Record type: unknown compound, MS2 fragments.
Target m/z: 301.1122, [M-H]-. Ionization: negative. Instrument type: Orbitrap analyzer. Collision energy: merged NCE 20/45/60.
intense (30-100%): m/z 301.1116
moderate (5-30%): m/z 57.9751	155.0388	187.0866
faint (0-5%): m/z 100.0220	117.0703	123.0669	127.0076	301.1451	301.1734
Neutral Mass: 302.1201
Precursor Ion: C15H17N4OS-
Formula: C15H18N4OS
Rdbe: 9
Smiles: CCC(C(=O)Nc1nnc2n1CCCS2)c1ccccc1
